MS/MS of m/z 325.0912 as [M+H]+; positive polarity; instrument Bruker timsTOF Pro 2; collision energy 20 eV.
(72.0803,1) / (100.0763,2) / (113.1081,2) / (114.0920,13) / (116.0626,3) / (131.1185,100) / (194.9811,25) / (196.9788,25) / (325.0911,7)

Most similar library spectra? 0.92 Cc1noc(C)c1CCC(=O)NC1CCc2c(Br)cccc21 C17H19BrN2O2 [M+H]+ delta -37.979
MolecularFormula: C15H21BrN2O
What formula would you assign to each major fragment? 194.9811 C9H8Br+; 131.1185 C6H15N2O+; 116.0626 C9H8+; 114.0920 C6H12NO+
Report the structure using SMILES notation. O=C(NC)C(C)(C)CNC1CCc2c(Br)cccc21
